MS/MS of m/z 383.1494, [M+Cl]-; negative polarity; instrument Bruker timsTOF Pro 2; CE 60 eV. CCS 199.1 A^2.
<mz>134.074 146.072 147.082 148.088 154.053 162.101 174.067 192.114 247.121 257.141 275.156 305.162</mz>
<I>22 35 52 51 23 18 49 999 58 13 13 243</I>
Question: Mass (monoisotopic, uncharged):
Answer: 348.1798
Question: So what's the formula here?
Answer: C17H24N4O4
Question: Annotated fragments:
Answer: 305.162 C15H21N4O3-, 192.114 C10H14N3O-, 148.088 C8H10N3-
Question: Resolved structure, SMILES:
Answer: CC(=O)N1CCOCC1C(=O)Nc1ccc(N2CCOCC2)nc1C
